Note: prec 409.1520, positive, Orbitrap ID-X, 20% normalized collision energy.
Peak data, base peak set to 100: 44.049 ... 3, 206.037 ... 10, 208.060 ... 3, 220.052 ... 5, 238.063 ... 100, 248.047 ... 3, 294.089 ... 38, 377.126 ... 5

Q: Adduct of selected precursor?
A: [M+H]+
Q: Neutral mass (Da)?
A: 408.1452
Q: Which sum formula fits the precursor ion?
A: C20H26ClN2O5+
Q: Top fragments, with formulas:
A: 294.089 C15H17ClNO3+, 238.063 C12H13ClNO2+, 206.037 C11H9ClNO+
Q: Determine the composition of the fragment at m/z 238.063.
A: C12H13ClNO2+
Q: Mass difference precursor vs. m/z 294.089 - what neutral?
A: C5H9NO2
Q: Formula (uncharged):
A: C20H25ClN2O5
Q: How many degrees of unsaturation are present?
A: 9
Q: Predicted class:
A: Pyridines and derivatives / Hydropyridines
Q: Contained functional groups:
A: ester; methoxy; primary amine; benzene ring; aryl chloride
Q: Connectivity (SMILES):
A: CCOC(=O)C1=C(COCCN)NC(C)=C(C(=O)OC)C1c1ccccc1Cl
Q: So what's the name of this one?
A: Levamlodipine
